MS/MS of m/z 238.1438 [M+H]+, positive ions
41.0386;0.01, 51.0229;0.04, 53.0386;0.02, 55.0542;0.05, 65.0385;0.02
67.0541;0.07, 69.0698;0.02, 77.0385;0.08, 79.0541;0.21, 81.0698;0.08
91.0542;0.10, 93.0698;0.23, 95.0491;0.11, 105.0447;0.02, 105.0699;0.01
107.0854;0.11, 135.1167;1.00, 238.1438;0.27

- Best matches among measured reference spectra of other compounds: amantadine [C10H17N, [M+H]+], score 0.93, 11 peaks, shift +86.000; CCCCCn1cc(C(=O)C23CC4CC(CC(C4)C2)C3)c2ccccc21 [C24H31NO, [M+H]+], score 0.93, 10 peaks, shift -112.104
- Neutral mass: 237.1365
- Predicted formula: C13H19NO3
- Translate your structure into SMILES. O=C(O)CNC(=O)C12CC3CC(CC(C3)C1)C2
- Which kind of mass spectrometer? Orbitrap ID-X, MSn scans merged into one pseudo-MS2
- Which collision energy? merged NCE 15/20/30/40/60
